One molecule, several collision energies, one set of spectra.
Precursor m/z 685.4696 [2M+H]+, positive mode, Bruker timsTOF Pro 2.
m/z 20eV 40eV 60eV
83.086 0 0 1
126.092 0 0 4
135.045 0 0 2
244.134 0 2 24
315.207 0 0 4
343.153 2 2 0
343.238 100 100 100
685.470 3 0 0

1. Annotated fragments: 343.238 C21H31N2O2+; 244.134 C15H18NO2+
2. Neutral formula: C21H30N2O2
3. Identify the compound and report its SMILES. CCC1(C(=O)Nc2ccc(C(=O)N3CCCC(C)C3)cc2C)CCC1
